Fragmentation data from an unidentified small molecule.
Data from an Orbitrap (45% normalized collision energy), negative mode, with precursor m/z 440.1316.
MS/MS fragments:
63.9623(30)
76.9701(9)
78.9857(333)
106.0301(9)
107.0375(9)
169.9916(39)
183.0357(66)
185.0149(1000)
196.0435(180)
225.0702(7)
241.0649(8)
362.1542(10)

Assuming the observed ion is [M-H]-, M is 440.1316 + 1.0073 = 441.1389 Da.
Even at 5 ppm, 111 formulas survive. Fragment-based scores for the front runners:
C21H24N5O2PS +0.1 ppm, 100%
C19H27N3O5S2 -0.8 ppm, 100%
C17H21F2N7O3S -1.3 ppm, 100%
Coverage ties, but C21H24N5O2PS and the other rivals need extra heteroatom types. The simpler C19H27N3O5S2 is right (-0.8 ppm; RDBE 8).
Assign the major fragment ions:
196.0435 C9H10NO2S-, loss of C10H16N2O3S
185.0149 C7H7NO3S-, loss of C12H19N2O2S
183.0357 C8H9NO2S-, loss of C11H17N2O3S
169.9916 C6H4NO3S-, loss of C13H22N2O2S
78.9857 CH3O2S-, loss of C18H23N3O3S
63.9623 O2S-, loss of C19H26N3O3S
Matched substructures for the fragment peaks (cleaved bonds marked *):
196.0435 *CCc1ccc(NS(C)(=O)=O)cc1
185.0149 *Oc1ccc(NS(C)(=O)=O)cc1
183.0357 *Cc1ccc(NS(C)(=O)=O)cc1
169.9916 *Oc1ccc(NS(*)(=O)=O)cc1
Answer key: Dofetilide (C19H27N3O5S2); SMILES CN(CCOc1ccc(NS(C)(=O)=O)cc1)CCc1ccc(NS(C)(=O)=O)cc1
